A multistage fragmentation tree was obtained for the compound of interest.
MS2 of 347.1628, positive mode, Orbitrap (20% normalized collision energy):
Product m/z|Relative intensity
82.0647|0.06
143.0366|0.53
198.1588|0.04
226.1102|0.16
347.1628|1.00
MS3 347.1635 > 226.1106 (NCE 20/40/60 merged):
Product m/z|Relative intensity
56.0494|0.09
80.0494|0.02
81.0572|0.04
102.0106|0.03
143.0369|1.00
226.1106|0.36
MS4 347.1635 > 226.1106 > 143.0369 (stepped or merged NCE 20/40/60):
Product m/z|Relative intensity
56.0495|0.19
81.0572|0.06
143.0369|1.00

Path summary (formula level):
C18H24ClN4O+ -(C7H7NO)-> C11H17ClN3+ -(C5H9N)-> C6H8ClN2+
Question: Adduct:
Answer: [M+H]+
Question: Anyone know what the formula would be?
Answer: C18H23ClN4O
Question: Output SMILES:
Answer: Cc1c(Cl)c(CN2CCC(NC(=O)c3ccccc3)CC2)nn1C
